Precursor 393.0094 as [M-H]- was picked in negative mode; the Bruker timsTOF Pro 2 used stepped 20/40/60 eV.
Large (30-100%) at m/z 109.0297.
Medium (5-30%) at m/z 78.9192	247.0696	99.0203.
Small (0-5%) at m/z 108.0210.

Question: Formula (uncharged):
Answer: C16H15BrN2O5
Question: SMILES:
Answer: O=C(CNC(=O)c1ccc(Br)o1)NCC1COc2ccccc2O1
